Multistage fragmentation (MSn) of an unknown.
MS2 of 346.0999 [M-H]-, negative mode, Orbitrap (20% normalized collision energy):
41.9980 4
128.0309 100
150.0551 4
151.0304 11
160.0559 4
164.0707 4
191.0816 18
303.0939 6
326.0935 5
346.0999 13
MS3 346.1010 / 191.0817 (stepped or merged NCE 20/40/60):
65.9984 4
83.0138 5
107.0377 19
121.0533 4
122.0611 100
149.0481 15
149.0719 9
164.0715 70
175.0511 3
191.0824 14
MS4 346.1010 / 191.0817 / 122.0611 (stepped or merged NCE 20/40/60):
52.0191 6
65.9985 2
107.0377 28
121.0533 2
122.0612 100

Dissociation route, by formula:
C17H14F2N3O3-, minus C7H3F2NO gives C10H11N2O2-, minus C3H3NO gives C7H8NO-
1. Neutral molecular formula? C17H15F2N3O3
2. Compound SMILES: Cc1noc(C)c1-c1ccc(CNC(=O)Nc2c(F)cccc2F)o1
